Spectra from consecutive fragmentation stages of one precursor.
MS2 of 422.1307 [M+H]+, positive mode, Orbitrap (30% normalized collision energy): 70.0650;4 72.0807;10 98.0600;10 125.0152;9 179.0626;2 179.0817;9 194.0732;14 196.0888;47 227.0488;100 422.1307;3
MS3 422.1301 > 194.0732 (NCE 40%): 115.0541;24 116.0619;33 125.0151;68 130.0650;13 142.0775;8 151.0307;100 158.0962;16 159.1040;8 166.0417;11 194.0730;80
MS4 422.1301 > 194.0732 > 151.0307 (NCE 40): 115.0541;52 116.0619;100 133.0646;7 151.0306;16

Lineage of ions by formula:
C20H25ClN3O3S+ -(C9H12N2O3S)-> C11H13ClN+ -(C2H5N)-> C9H8Cl+
{"formula": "C20H24ClN3O3S", "smiles": "O=C(c1cc(S(=O)(=O)N2CCCC2Cc2ccccc2Cl)c[nH]1)N1CCCC1"}
